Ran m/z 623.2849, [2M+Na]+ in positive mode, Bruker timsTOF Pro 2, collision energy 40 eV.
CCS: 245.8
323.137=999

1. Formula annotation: C17H20N2O3
2. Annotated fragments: 323.137 C17H20N2NaO3+
